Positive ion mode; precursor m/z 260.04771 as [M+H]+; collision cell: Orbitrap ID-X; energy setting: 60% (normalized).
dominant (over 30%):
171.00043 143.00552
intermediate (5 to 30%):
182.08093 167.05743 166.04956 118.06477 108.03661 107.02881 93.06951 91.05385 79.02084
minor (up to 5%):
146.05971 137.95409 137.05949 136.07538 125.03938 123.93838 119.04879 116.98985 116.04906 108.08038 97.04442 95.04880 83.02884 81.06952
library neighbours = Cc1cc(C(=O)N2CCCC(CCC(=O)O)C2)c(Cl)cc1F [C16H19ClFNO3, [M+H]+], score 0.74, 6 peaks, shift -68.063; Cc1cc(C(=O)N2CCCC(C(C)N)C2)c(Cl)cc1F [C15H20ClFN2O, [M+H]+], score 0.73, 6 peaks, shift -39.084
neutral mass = 259.0411
formula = C11H11ClFNO3
precursor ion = C11H12ClFNO3+
fragments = 171.00043 C8H5ClFO+; 143.00552 C7H5ClF+; 91.05385 C7H7+
rdbe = 6
smiles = Cc1cc(C(=O)NC(C)C(=O)O)c(Cl)cc1F
